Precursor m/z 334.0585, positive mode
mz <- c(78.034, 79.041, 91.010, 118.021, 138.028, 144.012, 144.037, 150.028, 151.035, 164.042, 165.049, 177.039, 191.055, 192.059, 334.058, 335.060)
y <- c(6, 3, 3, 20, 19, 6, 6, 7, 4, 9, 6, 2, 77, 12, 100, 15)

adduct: [M+H]+
neutral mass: 333.0507
formula: C11H10F3N5O2S
smiles: c1ccncc1S(=O)(=O)N1CCn2c(nnc2C(F)(F)F)C1
instrument: Bruker timsTOF Pro 2
collision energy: stepped 20/40/60 eV
ccs: 164.9
